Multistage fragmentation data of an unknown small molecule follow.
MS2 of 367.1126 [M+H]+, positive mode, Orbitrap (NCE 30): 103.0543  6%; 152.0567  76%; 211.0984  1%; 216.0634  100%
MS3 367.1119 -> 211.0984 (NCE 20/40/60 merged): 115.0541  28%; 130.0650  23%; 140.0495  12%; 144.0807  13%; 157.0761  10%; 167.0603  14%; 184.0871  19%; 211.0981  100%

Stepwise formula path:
C15H14F3N6O2+ -(C3H3F3N2O2)-> C12H11N4+
1. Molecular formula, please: C15H13F3N6O2
2. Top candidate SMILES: Nc1nc(OCc2ccc(CNC(=O)C(F)(F)F)cc2)c2[nH]cnc2n1
